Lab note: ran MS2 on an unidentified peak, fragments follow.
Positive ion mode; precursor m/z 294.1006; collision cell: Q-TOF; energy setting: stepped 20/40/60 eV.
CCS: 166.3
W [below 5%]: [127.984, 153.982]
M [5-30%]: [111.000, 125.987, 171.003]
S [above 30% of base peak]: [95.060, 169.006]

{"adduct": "[M+H]+", "neutral_mass": "293.0931", "formula": "C14H16ClN3O2", "rdbe": "8", "smiles": "c1(OC)ccc(Cl)cc1C(=O)N(C)Cc1cnn(C)c1"}
